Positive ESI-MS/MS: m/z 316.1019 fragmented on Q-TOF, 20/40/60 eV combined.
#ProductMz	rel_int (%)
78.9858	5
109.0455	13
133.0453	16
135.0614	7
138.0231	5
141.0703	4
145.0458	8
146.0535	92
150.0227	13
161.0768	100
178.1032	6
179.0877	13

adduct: [M+H]+
formula: C14H18FNO4S
smiles: CS(=O)(=O)CC(=O)NCC1CCOC1c1ccc(F)cc1
name: N-{[(2R,3S)-2-(4-fluorophenyl)oxolan-3-yl]methyl}-2-methanesulfonylacetamide
